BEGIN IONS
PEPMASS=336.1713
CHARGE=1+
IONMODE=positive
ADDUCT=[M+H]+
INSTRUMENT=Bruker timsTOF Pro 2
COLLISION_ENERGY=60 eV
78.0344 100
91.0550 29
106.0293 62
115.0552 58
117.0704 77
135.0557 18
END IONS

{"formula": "C20H21N3O2", "smiles": "O=C(NCC(=O)N(C1CC1)C1CCc2ccccc21)c1ccccn1"}
